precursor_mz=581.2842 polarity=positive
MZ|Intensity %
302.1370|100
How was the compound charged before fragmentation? [2M+Na]+. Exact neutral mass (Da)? 279.1471. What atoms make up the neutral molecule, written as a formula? C15H21NO4. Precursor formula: C30H42N2NaO8+. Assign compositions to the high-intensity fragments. 302.1370 C15H21NNaO4+. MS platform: Bruker timsTOF Pro 2. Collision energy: 20 eV. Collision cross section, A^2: 235.7.
